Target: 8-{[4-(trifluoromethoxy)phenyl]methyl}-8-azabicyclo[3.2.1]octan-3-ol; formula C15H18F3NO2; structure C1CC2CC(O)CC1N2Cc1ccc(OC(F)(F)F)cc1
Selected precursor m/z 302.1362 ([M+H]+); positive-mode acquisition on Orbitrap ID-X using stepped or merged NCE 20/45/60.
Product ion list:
**above 30% of base peak** 175.037 [C8H6F3O+]	302.137 [C15H19F3NO2+]
**5-30%** 109.044	139.055 [C8H8FO+]
**below 5%** 176.082
